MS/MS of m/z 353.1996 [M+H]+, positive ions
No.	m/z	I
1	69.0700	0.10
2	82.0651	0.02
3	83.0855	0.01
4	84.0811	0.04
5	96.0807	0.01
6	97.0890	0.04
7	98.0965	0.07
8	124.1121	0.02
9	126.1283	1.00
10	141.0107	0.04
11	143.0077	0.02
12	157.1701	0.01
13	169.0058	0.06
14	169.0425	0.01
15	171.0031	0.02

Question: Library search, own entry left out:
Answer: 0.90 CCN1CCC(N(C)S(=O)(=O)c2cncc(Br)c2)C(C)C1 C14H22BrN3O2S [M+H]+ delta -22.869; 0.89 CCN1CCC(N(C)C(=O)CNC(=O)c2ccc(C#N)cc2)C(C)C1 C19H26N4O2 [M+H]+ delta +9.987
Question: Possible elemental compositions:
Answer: C19H29ClN2O2 (+1.6 ppm), C17H25F5N2 (-4.2 ppm), C12H28N6O4S (+8.7 ppm); 40 CHNOPSFCl formulas within 10 ppm
Question: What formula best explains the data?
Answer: C19H29ClN2O2
Question: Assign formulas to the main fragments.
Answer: 169.0058 C8H6ClO2+, 141.0107 C7H6ClO+, 126.1283 C8H16N+, 98.0965 C6H12N+, 97.0890 C6H11N+, 84.0811 C5H10N+, 69.0700 C5H9+
Question: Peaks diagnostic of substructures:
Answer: 84.0811 = tetrahydropyridinium (piperidine type)
Question: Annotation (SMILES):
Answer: CCOc1c(Cl)cccc1CC(=O)N(C)C1CCN(CC)CC1C
Question: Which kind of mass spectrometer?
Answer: Bruker timsTOF Pro 2
Question: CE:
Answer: 40 eV
Question: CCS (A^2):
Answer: 178.7
